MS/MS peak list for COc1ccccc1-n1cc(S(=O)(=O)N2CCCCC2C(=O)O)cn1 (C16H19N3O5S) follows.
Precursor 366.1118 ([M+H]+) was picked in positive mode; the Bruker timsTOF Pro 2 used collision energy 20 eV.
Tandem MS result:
intense (>30%): 366.113 320.107 | moderate (5-30%): 84.081 237.033 175.087 322.105
Ion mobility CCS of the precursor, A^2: 183.8
